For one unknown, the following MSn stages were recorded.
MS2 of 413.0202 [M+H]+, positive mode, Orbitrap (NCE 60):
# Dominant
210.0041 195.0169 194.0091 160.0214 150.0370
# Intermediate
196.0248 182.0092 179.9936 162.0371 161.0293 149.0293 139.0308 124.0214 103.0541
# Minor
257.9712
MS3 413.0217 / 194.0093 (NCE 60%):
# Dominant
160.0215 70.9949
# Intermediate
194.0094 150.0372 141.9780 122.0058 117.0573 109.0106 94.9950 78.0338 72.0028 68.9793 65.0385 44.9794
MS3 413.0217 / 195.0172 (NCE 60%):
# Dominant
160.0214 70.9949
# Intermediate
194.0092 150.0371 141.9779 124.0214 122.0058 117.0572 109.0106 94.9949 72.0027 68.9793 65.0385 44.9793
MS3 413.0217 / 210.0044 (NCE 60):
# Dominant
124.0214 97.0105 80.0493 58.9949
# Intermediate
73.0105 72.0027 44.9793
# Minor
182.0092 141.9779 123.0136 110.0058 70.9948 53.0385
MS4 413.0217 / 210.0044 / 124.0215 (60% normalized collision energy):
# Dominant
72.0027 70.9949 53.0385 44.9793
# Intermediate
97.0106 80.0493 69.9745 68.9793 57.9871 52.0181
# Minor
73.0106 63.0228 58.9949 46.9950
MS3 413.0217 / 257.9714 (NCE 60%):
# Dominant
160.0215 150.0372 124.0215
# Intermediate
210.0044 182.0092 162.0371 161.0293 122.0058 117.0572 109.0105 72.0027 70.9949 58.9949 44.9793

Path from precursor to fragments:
C17H18ClN2O2S3+, minus C8H10ClNO2S gives C9H8NS2+
C17H18ClN2O2S3+, minus C8H9ClNO2S gives C9H9NS2+
C17H18ClN2O2S3+, minus C8H10ClN gives C9H8NO2S3+
1. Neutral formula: C17H17ClN2O2S3
2. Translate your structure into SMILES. Cc1csc(-c2cc(S(=O)(=O)NCCc3ccc(Cl)cc3)c(C)s2)n1
